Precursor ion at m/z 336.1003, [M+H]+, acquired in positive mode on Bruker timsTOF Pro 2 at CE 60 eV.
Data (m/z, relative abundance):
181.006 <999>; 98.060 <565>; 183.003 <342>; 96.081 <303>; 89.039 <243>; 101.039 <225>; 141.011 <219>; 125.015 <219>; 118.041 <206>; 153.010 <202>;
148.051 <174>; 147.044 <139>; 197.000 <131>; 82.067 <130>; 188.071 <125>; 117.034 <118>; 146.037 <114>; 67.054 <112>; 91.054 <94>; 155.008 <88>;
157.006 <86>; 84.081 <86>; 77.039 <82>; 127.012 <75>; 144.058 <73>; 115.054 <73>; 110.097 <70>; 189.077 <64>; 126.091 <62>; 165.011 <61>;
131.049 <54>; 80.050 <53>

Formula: C17H18ClNO4
Smiles: O=c1cc(CN2CCOC3CCCC32)c2cc(Cl)c(O)cc2o1
